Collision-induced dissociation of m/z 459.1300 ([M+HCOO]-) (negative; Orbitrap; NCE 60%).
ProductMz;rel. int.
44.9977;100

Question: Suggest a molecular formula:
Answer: C22H22O8
Question: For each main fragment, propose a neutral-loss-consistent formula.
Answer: 44.9977 CHO2-
Question: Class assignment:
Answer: Podophyllotoxins
Question: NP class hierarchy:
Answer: Shikimates and Phenylpropanoids / Lignans
Question: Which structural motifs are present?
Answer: lactone, alcohol, methoxy, benzene ring
Question: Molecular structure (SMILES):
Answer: COc1cc(C2c3cc4c(cc3C(O)C3COC(=O)C23)OCO4)cc(OC)c1OC
Question: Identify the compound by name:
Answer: podophyllotoxin
Question: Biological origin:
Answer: Sinopodophyllum hexandrum, Podophyllum peltatum, Dysosma pleiantha and 36 more
